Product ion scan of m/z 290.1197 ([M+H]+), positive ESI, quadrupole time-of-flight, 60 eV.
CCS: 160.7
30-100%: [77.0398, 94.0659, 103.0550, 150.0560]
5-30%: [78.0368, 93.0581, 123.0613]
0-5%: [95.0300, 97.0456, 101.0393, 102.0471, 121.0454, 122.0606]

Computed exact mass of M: 289.1114
Which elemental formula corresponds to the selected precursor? C16H17FNO3+
For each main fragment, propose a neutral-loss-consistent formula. 123.0613 C8H8F+; 97.0456 C6H6F+
Can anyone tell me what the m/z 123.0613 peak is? C8H8F+
What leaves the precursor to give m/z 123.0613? C8H9NO3
Assigned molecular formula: C16H16FNO3
RDBE: 9
Functional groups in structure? ester, benzene ring, pyridine, aryl fluoride
Structural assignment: Cc1cc(C)[nH]c(=O)c1C(=O)OCCc1ccccc1F
Compound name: 2-(2-fluorophenyl)ethyl 4,6-dimethyl-2-oxo-1,2-dihydropyridine-3-carboxylate
